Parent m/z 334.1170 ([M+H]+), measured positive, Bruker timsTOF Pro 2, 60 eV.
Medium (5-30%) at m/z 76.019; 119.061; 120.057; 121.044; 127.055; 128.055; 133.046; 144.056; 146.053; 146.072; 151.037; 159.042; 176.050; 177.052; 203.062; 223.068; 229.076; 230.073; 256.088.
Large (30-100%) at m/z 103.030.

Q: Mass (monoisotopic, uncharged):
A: 333.1089
Q: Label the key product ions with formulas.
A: 229.076 C16H9N2+; 177.052 C8H8F3O+; 159.042 C8H6F3+; 146.072 C8H8N3+; 121.044 C8H6F+
Q: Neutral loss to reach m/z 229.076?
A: CH6F3NO
Q: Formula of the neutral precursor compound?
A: C17H14F3N3O
Q: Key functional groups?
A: aniline nitrogen; nitrile; benzene ring; pyridine; morpholine; trifluoromethyl
Q: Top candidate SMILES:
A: N#Cc1cccc(N2CCOC(c3ccccc3C(F)(F)F)C2)n1
Q: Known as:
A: 6-{2-[2-(trifluoromethyl)phenyl]morpholin-4-yl}pyridine-2-carbonitrile
